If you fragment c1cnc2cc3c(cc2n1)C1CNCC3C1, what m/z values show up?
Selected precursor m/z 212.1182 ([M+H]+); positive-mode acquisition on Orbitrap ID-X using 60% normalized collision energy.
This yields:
# abundant
44.049; 168.068; 169.076; 183.092
# less abundant
141.070; 159.080; 180.068; 181.076; 195.092; 212.118
# low abundance
42.034; 115.054; 143.060; 171.092; 182.084; 194.084
